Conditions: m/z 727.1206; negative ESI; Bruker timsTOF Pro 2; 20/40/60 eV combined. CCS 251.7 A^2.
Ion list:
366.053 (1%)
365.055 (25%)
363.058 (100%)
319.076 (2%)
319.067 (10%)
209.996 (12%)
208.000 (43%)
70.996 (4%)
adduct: [2M-H]-
formula: C17H17ClN2O3S
fragments: 363.058 C17H16ClN2O3S-, 319.067 C16H16ClN2OS-
smiles: Cc1nc(-c2ccc(Cl)cc2)sc1C(=O)N1CCCC(C(=O)O)C1
